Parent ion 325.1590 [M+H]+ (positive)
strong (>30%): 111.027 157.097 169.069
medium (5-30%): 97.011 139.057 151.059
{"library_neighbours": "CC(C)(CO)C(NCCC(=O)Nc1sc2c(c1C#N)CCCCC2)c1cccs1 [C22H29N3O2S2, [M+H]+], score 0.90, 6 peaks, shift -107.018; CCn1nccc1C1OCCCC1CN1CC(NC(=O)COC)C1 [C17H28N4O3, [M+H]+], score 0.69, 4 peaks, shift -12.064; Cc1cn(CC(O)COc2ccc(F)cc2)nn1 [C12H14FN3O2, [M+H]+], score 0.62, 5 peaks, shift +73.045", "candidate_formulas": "C13H25FN2O4S (-0.6 ppm), C16H24N2O3S (+3.0 ppm), C13H23ClF2N4O (-3.5 ppm), C15H27Cl2FN2 (-5.6 ppm); 39 CHNOPSFCl formulas within 10 ppm", "formula": "C16H24N2O3S", "fragments": "169.069 C9H13OS+, 157.097 C7H13N2O2+, 151.059 C9H11S+, 139.057 C8H11S+, 97.011 C5H5S+", "groups": "alcohol; urea; thiophene", "smiles": "C(=O)(NC1CC2CCC1O2)NC(c1cccs1)C(C)(C)CO", "instrument": "Bruker timsTOF Pro 2", "collision_energy": "20 eV"}
